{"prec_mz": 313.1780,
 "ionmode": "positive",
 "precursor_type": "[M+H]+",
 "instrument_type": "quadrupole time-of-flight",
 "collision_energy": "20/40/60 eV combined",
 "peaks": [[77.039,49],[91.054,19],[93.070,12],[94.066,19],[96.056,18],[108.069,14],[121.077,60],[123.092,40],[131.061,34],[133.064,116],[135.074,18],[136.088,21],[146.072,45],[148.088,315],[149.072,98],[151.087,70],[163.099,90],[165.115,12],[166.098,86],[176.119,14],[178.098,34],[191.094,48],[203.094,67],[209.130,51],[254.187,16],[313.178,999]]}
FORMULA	C16H20N6O
SMILES	CCc1nnc(C)cc1C(=O)N1CCCC1c1ccc(N)nn1
